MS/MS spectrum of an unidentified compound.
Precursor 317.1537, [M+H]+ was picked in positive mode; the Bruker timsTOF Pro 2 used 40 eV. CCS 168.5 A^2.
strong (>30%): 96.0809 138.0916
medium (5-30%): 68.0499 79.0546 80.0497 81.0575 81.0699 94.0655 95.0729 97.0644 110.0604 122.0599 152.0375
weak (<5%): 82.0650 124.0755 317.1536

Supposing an [M+H]+ ion, M works out to 317.1537 - 1.0073 = 316.1464 Da.
formula_candidates=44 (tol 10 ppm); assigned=C14H24N2O4S; error=+2.4 ppm; rdbe=4
Explained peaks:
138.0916 C8H12NO+, loss of C6H13NO3S
96.0809 C6H10N+, loss of C8H15NO4S
95.0729 C6H9N+, loss of C8H16NO4S
81.0575 C5H7N+, loss of C9H18NO4S
79.0546 C6H7+, loss of C8H18N2O4S
Interpreted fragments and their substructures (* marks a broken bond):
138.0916 *C(C)Cc1c(C)noc1C
Our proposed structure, Cc1noc(C)c1CC(C)NS(=O)(=O)CCOCC1CC1, matches the formula C14H24N2O4S.
